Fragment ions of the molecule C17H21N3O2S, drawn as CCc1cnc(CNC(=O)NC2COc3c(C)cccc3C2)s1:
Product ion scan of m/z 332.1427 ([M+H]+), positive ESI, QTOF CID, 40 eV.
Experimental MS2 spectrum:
126.038 (100), 99.027 (16), 147.081 (5), 119.086 (3), 143.064 (2)
CCS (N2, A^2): 186.6
